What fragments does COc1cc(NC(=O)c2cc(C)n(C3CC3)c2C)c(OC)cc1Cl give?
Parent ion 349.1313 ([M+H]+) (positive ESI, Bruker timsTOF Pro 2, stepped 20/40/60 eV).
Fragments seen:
77.039 | 4; 91.055 | 4; 93.058 | 2; 94.066 | 4; 95.074 | 3; 120.045 | 5; 121.053 | 6; 122.061 | 3; 134.097 | 3; 136.113 | 22; 162.092 | 100; 349.132 | 8
Ion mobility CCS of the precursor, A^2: 186.6
